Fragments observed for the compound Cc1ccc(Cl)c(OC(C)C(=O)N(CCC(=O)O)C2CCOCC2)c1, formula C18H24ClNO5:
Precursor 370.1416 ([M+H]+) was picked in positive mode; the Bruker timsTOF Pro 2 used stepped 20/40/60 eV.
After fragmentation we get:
85.065;10 C5H9O+
105.070;17 C8H9+
114.092;9 C6H12NO+
116.070;8 C5H10NO2+
125.016;15 C7H6Cl+
126.055;8 C6H8NO2+
134.073;8
141.047;11 C8H10Cl+
169.042;84 C9H10ClO+
174.113;6 C8H16NO3+
198.068;6 C10H13ClNO+
226.063;24 C11H13ClNO2+
268.074;100 C13H15ClNO3+
286.084;56 C13H17ClNO4+
352.132;6 C18H23ClNO4+
370.141;10 C18H25ClNO5+
Collision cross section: 184.6
